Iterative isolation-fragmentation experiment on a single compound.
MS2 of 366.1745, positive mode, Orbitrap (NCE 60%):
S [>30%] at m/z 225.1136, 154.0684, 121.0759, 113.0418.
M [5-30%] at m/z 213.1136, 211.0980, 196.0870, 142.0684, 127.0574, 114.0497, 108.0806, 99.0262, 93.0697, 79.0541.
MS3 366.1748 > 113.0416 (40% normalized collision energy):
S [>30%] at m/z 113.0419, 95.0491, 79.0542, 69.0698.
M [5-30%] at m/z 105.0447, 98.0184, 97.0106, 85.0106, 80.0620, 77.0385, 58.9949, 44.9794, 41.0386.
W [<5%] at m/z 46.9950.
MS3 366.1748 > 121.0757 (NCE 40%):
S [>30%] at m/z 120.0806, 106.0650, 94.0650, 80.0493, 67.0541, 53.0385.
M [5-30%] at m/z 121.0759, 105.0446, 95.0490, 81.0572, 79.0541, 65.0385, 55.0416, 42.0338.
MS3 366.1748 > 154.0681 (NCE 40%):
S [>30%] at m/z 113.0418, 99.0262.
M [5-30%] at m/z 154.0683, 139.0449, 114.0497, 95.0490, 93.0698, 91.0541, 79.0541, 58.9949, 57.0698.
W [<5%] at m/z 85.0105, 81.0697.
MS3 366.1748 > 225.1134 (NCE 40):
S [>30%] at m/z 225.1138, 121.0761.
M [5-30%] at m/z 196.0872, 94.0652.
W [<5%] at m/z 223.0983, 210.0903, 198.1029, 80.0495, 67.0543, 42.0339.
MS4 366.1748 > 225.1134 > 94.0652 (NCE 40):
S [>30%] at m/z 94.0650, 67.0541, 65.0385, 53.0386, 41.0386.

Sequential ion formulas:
C20H24N5S+ -(C13H15N3S)-> C7H9N2+
C20H24N5S+ -(C12H12N4)-> C8H12NS+
C20H24N5S+ -(C7H11NS)-> C13H13N4+
Precursor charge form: [M+H]+
Neutral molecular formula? C20H23N5S
Structure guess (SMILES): CC(C)(C)c1csc(CNc2nc(-c3cccnc3)nc3c2CCC3)n1
